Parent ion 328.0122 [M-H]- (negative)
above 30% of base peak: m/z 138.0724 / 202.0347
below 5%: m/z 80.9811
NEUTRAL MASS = 329.0192
CANDIDATE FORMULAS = C13H12FNO4S2 (+0.9 ppm), C11H4ClN9O2 (+5.6 ppm), C9H14ClFN3O3PS (+8.7 ppm), C9H10ClF2N3O6 (-9.6 ppm); 85 CHNOPSFCl formulas within 10 ppm
FORMULA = C13H12FNO4S2
FRAGMENTS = 202.0347 C8H9FNO2S-; 138.0724 C8H9FN-
SMILES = CCN(c1cccc(F)c1)S(=O)(=O)c1cc(C(=O)O)cs1
INSTRUMENT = Bruker timsTOF Pro 2
COLLISION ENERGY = 20 eV
CCS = 172.5
